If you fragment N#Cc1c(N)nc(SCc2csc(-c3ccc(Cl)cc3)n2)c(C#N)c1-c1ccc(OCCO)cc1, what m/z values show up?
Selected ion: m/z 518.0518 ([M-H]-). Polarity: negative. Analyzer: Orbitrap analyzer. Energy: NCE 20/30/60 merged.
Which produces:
Peak m/z	abundance
207.044	228
234.054	229
266.026	211
279.088	290
311.060	108
484.062	291
491.039	112
518.050	1000
